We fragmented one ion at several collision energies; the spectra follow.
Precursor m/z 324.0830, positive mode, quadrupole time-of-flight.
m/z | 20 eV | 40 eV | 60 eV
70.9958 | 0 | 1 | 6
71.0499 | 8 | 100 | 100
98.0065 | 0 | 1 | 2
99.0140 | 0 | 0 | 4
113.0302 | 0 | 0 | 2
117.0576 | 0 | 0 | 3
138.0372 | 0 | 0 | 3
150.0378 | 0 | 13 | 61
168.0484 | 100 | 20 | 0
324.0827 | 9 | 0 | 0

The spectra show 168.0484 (C8H10NOS+) as the strongest signal at low energy, with 71.0499 (C4H7O+) taking its place at high energy.
In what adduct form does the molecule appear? [M+H]+. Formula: C16H18ClNO2S. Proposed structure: CCc1cc(OCc2csc(C3CCCO3)n2)ccc1Cl.
